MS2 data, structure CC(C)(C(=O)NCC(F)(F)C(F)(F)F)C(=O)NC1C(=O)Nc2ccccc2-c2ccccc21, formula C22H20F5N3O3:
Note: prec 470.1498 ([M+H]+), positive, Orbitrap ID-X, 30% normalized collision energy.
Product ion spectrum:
m/z | abundance | ion
180.081 | 1000 | C13H10N+
190.065 | 37 | C14H8N+
207.092 | 33 | C14H11N2+
208.076 | 115 | C14H10NO+
218.060 | 81 | C15H8NO+
225.103 | 84 | 
251.082 | 107 | C15H11N2O2+
293.129 | 20 | 
321.124 | 39 | C19H17N2O3+
